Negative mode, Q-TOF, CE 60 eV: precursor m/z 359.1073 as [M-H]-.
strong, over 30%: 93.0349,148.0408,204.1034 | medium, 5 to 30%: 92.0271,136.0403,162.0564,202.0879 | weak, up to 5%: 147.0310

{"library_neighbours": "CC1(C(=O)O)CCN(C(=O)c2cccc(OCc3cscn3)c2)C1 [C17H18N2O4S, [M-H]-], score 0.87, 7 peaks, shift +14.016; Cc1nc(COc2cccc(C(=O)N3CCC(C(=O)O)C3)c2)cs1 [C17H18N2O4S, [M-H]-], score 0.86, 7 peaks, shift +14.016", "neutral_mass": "360.1144", "formula": "C18H20N2O4S", "fragments": "204.1034 C12H14NO2-; 162.0564 C9H8NO2-; 148.0408 C8H6NO2-; 93.0349 C6H5O-; 92.0271 C6H4O-", "smiles": "Cc1nc(COc2cccc(C(=O)N3CCCC(C(=O)O)C3)c2)cs1", "name": "1-{3-[(2-methyl-1,3-thiazol-4-yl)methoxy]benzoyl}piperidine-3-carboxylic acid"}
